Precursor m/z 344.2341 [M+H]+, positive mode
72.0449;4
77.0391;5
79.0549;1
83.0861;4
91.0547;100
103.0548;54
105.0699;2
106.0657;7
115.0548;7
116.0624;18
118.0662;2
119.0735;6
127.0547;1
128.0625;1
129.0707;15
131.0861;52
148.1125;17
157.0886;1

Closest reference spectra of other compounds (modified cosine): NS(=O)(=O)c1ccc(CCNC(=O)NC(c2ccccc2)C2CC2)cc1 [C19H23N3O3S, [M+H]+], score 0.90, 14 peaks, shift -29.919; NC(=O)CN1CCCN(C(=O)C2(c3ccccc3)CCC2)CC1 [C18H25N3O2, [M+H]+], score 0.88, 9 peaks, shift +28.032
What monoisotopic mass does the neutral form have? 343.2260
State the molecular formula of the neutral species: C20H29N3O2
Motif-indicating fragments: 77.0391 = phenyl
Which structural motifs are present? amide; urea; benzene ring
Top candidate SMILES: O=C(CCNC(=O)NC1CCCCC1)NCC1(c2ccccc2)CC1
Any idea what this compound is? 3-[(cyclohexylcarbamoyl)amino]-N-[(1-phenylcyclopropyl)methyl]propanamide
Which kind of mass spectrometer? Bruker timsTOF Pro 2
Energy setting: 60 eV
CCS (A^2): 194.1
